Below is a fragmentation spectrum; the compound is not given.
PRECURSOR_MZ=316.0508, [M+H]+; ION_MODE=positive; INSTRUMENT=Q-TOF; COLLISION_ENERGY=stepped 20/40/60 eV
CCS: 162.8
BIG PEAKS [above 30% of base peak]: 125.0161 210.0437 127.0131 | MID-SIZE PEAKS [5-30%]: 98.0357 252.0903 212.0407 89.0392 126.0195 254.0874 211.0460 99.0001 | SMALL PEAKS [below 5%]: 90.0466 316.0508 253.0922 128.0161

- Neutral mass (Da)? 315.0444
- Which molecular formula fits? C12H14ClN3O3S
- Resolved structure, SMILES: CCCn1c(O)nnc1S(=O)(=O)Cc1cccc(Cl)c1
